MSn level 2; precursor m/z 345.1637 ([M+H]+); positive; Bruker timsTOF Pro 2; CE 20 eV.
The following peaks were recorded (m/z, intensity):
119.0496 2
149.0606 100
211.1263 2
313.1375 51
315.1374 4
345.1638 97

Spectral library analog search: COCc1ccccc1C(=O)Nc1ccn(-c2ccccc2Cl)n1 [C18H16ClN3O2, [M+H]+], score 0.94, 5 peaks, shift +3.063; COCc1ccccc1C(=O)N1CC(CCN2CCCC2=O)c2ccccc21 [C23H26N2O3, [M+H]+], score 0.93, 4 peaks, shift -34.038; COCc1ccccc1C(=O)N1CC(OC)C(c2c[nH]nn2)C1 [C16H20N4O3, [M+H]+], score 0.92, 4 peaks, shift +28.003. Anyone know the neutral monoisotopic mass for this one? 344.1558. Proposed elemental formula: C19H24N2O2S. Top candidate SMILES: COCc1ccccc1C(=O)N1CCCC(c2nc(C)c(C)s2)C1.
